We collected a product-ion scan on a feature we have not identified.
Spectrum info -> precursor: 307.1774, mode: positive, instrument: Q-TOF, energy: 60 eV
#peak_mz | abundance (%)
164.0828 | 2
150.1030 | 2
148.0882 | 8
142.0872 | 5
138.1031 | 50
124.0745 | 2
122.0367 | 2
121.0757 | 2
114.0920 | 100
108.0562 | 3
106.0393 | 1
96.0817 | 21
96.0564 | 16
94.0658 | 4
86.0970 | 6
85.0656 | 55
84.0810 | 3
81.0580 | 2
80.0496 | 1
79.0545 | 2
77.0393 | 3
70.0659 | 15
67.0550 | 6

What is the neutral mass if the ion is [M+H]+? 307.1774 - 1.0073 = 306.1701 Da.
The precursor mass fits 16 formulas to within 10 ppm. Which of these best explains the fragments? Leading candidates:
C12H23FN4O4 -0.7 ppm, 98%
C15H22N4O3 +3.0 ppm, 100%
C9H23N8O2P +6.4 ppm, 100%
Coverage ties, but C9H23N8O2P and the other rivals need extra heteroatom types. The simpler C15H22N4O3 is right (+3.0 ppm; RDBE 7).
Main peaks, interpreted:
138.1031 C7H12N3+, loss of C8H11NO3
114.0920 C6H12NO+, loss of C9H11N3O2
96.0817 C6H10N+, loss of C9H13N3O3
96.0564 C4H6N3+, loss of C11H17NO3
85.0656 C5H9O+, loss of C10H14N4O2
We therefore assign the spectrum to C1(O)CCCCN(CC(=O)Nc2cc3n(n2)CCCC3)C1=O, a compound of formula C15H22N4O3.
Isomers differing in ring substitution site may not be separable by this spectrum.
